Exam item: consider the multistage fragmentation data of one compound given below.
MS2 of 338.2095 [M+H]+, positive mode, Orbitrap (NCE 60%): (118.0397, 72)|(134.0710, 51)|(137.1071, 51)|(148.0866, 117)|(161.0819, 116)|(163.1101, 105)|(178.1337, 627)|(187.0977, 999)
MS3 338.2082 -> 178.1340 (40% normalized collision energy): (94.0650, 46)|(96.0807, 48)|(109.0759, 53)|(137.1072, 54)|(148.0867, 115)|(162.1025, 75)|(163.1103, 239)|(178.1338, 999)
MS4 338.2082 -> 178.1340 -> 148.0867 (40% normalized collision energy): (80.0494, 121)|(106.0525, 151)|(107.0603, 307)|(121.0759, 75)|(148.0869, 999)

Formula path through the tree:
C18H24N7+ -(C8H8N4)-> C10H16N3+ -(C2H6)-> C8H10N3+
{"formula": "C18H23N7", "name": "5-ethyl-2,4-dimethyl-6-(4-{pyrazolo[1,5-a]pyrimidin-5-yl}piperazin-1-yl)pyrimidine", "smiles": "CCc1c(C)nc(C)nc1N1CCN(c2ccn3nccc3n2)CC1"}
